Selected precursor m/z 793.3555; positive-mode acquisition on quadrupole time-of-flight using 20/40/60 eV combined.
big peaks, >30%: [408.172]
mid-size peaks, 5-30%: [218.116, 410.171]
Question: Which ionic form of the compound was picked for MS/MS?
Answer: [2M+Na]+
Question: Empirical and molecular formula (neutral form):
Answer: C21H27N3O2S
Question: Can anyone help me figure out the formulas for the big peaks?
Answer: 408.172 C21H27N3NaO2S+
Question: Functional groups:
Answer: amide; benzene ring; piperidine; thiazole
Question: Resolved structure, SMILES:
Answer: CCC(C)C(=O)N1CCCC(C(=O)N(C)c2ncc(-c3ccccc3)s2)C1
